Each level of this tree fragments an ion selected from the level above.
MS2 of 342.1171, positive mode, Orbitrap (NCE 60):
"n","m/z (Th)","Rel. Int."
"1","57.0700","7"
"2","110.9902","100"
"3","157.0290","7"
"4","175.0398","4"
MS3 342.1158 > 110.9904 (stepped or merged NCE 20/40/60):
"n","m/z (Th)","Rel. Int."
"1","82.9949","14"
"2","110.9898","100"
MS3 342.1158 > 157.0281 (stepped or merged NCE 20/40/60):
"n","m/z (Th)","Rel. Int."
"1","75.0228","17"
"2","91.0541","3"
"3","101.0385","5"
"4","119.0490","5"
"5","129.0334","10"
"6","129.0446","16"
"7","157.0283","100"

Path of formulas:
C19H20NO3S+ -(C14H17NO2)-> C5H3OS+
C19H20NO3S+ -(C9H15NOS)-> C10H5O2+
ADDUCT	[M+H]+
FORMULA	C19H19NO3S
SMILES	CC(C)(C)c1ccc(C2NC(=O)C(O)=C2C(=O)c2cccs2)cc1
